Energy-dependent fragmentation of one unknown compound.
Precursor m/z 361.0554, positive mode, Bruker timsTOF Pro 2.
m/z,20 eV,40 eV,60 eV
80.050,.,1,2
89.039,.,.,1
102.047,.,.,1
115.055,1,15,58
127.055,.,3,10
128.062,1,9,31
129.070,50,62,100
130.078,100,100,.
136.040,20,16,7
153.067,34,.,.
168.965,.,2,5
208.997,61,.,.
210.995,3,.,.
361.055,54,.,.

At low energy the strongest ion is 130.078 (C10H10+), but at high energy 129.070 (C10H9+) outgrows it.
Selected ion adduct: [M+H]+. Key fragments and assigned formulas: 208.997 C10H10Br+; 153.067 C7H9N2O2+; 136.040 C7H6NO2+; 130.078 C10H10+; 129.070 C10H9+; 128.062 C10H8+; 127.055 C10H7+; 115.055 C9H7+. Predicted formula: C17H17BrN2O2. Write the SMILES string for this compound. O=C(NC1CC(c2ccc(Br)cc2)C1)c1coc(C2CC2)n1.
